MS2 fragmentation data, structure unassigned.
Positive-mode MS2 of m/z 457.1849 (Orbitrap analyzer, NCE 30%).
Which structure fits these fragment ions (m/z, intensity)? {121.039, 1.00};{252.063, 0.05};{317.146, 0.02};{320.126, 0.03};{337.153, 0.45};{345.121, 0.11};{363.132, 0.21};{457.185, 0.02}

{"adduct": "[M+H]+", "formula": "C24H23F3N4O2", "class": "Benzylpiperidines", "smiles": "O=C(Nc1cccnc1)N1CCC(Cc2cccc(Oc3ccc(C(F)(F)F)cn3)c2)CC1"}
